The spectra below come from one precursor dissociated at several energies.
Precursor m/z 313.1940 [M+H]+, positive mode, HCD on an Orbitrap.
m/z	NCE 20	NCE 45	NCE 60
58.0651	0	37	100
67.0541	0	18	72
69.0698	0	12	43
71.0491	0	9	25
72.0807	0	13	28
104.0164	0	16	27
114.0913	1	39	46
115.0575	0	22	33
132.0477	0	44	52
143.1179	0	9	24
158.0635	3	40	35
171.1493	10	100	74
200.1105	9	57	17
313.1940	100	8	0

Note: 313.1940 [C16H29N2O2S+] is the top peak at low CE, replaced by 58.0651 [C3H8N+] once the energy is high.
- Assign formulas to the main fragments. 200.1105 C10H18NOS+; 171.1493 C9H19N2O+; 158.0635 C7H12NOS+; 143.1179 C7H15N2O+; 132.0477 C5H10NOS+; 115.0575 C6H11S+; 114.0913 C6H12NO+; 104.0164 C3H6NOS+
- Best-fit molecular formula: C16H28N2O2S
- Any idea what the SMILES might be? O=C(CSC1CCCC1)N1CCCN(C2CCOC2)CC1
